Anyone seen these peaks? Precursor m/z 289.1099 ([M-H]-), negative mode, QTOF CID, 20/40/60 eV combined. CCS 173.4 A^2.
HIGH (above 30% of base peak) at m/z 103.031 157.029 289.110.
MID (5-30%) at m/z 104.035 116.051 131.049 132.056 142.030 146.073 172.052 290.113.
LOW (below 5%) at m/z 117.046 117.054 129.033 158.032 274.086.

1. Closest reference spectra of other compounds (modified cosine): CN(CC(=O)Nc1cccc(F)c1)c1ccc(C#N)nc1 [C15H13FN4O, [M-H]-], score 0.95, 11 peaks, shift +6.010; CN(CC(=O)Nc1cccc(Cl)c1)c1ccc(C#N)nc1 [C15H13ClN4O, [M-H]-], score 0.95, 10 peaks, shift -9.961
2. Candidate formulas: C11H19ClF4N2 (-0.4 ppm), C17H14N4O (+1.4 ppm), C10H20F2O7 (-1.8 ppm), C11H19ClN4O3 (+9.0 ppm); 30 CHNOPSFCl formulas within 10 ppm
3. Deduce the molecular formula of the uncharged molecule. C17H14N4O
4. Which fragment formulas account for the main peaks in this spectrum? 274.086 C16H10N4O-; 172.052 C9H6N3O-; 157.029 C8H3N3O-; 146.073 C8H8N3-; 142.030 C9H4NO-; 116.051 C8H6N-; 103.031 C6H3N2-
5. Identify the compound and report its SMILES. C#Cc1cccc(NC(=O)CN(C)c2ccc(C#N)nc2)c1
